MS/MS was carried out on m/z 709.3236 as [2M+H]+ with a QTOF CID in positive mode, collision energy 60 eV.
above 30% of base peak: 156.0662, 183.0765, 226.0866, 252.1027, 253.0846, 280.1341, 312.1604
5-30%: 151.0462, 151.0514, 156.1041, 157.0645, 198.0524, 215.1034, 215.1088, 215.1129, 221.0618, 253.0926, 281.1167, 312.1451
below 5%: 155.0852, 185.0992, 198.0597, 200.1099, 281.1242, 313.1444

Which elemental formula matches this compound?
C20H22N2O4
State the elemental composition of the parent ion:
C40H45N4O8+
Best-matching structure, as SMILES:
N1C(=O)N(C)C(C)=C(C(=O)OC)C1c1c(OCC)ccc2ccccc12
